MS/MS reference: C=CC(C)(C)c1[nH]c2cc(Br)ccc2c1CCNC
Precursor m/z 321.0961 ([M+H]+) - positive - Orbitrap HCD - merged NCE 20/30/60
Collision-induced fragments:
44.0496, 175 (C2H6N+)
69.0699, 157 (C5H9+)
143.0732, 59
155.0731, 64 (C11H9N+)
167.0733, 104
168.0811, 123
169.0889, 68
181.0890, 594 (C13H11N+)
182.0968, 87 (C13H12N+)
196.1123, 440 (C14H14N+)
207.9760, 339 (C9H7BrN+)
209.1203, 80 (C15H15N+)
211.1360, 121 (C15H17N+)
221.9917, 59 (C10H9BrN+)
260.0074, 209 (C13H11BrN+)
274.0233, 62 (C14H13BrN+)
275.0310, 132 (C14H14BrN+)
278.0544, 88 (C14H17BrN+)
290.0542, 999 (C15H17BrN+)
321.0964, 60 (C16H22BrN2+)
